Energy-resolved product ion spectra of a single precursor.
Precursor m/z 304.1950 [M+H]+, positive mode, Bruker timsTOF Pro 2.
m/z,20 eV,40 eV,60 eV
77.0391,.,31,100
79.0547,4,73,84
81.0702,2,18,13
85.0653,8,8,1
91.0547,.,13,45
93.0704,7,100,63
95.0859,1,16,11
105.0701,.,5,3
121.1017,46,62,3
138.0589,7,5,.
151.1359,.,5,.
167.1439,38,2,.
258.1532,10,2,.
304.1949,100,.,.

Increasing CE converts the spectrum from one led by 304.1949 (C15H30NO3S+) to one led by 77.0391 (C6H5+).
Neutral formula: C15H29NO3S. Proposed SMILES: CCOC1CC(N(C)CCS(C)(=O)=O)C12CCCCC2.
